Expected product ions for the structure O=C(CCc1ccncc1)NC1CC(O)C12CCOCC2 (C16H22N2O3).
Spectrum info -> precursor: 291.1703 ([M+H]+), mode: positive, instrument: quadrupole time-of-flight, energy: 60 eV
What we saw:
mz & Relative intensity & annotation \\
77.039 & 0.09 & C6H5+ \\
78.035 & 0.06 & C5H4N+ \\
79.055 & 0.04 & C6H7+ \\
93.058 & 0.03 & C6H7N+ \\
106.066 & 1.00 & C7H8N+ \\
134.060 & 0.02 & C8H8NO+ \\
